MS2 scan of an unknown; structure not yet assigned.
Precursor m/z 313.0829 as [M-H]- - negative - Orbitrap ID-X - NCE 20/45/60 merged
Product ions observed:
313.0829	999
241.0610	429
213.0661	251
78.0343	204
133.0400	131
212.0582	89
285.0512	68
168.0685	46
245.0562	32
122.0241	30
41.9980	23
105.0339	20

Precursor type [M-H]-; M(neutral) = 313.0829 + 1.0073 = 314.0902 Da.
30 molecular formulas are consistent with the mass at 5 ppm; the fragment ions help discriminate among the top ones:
C16H14N2O5 -0.3 ppm, 100%
C11H15ClN6O3 +2.4 ppm, 100%
C9H14N8O3S -2.5 ppm, 100%
Parsimony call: C16H14N2O5 (-0.3 ppm, RDBE 11) beats C11H15ClN6O3, which covers the fragments equally but needs more heteroatom kinds.
Subformula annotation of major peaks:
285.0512 C14H9N2O5-, loss of ethylene (C2H4)
245.0562 C12H9N2O4-, loss of C4H4O
241.0610 C13H9N2O3-, loss of C3H4O2
213.0661 C12H9N2O2-, loss of C4H4O3
Annotation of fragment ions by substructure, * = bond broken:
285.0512 *OC(=O)c1c(C)c(=O)oc2c1c(=O)[nH]n2-c1ccccc1
241.0610 *c1c(C)c(=O)oc2c1c(=O)[nH]n2-c1ccccc1
Everything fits CCOC(=O)c1c(C)c(=O)oc2c1c(=O)[nH]n2-c1ccccc1, a C16H14N2O5 molecule.
